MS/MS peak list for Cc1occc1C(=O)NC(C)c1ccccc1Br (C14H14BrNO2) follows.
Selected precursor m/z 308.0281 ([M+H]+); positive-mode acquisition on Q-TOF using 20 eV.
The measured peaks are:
mz = { 83.0497, 104.0623, 109.0290, 126.0555, 182.9810, 308.0290 };
intensity = { 4, 4, 17, 100, 63, 9 };
CCS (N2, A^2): 157.8
